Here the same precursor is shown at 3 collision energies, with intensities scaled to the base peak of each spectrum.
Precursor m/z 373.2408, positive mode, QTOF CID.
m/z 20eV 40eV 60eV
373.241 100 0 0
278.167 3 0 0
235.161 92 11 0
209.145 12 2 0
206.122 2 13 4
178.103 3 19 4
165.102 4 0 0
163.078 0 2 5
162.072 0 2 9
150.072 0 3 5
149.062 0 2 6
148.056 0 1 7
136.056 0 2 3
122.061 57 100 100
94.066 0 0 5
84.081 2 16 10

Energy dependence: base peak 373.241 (C21H30FN4O+) at low CE -> 122.061 (C7H8NO+) at high CE.
- In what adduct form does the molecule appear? [M+H]+
- Propose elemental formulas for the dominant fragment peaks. 235.161 C14H20FN2+; 209.145 C12H18FN2+; 206.122 C12H15FN2+; 178.103 C11H13FN+; 122.061 C7H8NO+; 84.081 C5H10N+
- Formula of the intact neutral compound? C21H29FN4O
- In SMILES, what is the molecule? CCN1CCN(c2ccc(F)cc2C(C)NC(=O)c2ccn(C)c2C)CC1
